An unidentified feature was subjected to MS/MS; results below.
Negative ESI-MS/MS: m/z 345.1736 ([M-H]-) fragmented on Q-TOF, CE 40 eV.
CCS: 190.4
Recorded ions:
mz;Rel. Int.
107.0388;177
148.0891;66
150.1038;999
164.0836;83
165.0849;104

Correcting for [M-H]-, the parent compound comes out at 345.1736 + 1.0073 = 346.1809 Da.
Taking C18H23FN4O2 from the 42 candidates at 10 ppm (+1.1 ppm error, RDBE 9).
Product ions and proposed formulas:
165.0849 C9H10FN2-, loss of C9H12N2O2
150.1038 C8H12N3-, loss of C10H10FNO2
Assign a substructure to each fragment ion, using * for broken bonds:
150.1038 *N1CCC(c2c[nH]cn2)CC1
Compound: C1CN(C(=O)NCC(OC)c2ccc(F)cc2)CCC1c1c[nH]cn1; Formula: C18H23FN4O2
